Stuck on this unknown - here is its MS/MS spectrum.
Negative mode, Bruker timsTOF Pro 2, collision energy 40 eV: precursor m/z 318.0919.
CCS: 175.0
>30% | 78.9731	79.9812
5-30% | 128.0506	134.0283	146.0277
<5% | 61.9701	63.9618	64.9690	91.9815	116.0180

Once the [M-H]- adduct is accounted for, M = 318.0919 + 1.0073 = 319.0992 Da.
Mass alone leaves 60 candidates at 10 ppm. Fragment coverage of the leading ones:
C15H17N3O3S +0.4 ppm, 100%
C7H19ClFN7O2S -0.5 ppm, 100%
C12H18FN3O4S -3.2 ppm, 100%
C9H18N7O2PS +3.6 ppm, 100%
C13H22NO4PS -4.8 ppm, 100%
Rather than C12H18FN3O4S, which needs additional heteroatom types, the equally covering C15H17N3O3S is selected (+0.4 ppm, RDBE 9).
Interpretation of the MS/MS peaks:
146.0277 C5H8NO2S-, loss of C10H8N2O
134.0283 C4H8NO2S-, loss of C11H8N2O
128.0506 C9H6N-, loss of C6H10N2O3S
79.9812 H2NO2S-, loss of C15H14N2O
78.9731 HNO2S-, loss of C15H15N2O
Substructure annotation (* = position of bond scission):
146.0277 *N1CCC(CS(*)(=O)=O)C1
128.0506 *c1cncc2ccccc12
79.9812 *S(N)(=O)=O
78.9731 *S(N)(=O)=O
Identity: [1-(isoquinoline-4-carbonyl)pyrrolidin-3-yl]methanesulfonamide, C15H17N3O3S, structure NS(=O)(=O)CC1CCN(C(=O)c2cncc3ccccc23)C1.
